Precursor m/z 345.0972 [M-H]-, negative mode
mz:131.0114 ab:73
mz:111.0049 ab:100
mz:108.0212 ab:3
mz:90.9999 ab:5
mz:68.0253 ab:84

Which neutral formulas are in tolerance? C17H13F3N4O (+1.0 ppm), C10H21F2N4O3PS (+1.4 ppm), C12H27O5PS2 (+2.1 ppm), C13H15N8O2P (-3.1 ppm), C13H20FN4O2PS (+4.7 ppm); 93 CHNOPSFCl formulas within 10 ppm
Give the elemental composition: C17H13F3N4O
Deduced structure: O=C(NC(Cn1cncn1)c1ccccc1)c1cc(F)c(F)c(F)c1
Which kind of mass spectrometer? Bruker timsTOF Pro 2
Energy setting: 60 eV
Collision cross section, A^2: 185.1
